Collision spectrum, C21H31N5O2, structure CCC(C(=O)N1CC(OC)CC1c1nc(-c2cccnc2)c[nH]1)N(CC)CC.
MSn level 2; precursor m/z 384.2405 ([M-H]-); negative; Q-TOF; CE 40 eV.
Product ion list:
157.1349 100 C8H17N2O-
182.0727 64 C11H8N3-
211.0980 53 C12H11N4-
210.0893 42
243.1246 40 C13H15N4O-
194.0727 39 C12H8N3-
209.0833 33 C12H9N4-
352.2151 29 C20H26N5O-
184.0867 24 C11H10N3-
157.0646 20
129.1034 5 C6H13N2O-
354.2307 3 C20H28N5O-
196.0885 2 C12H10N3-
CCS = 196.0
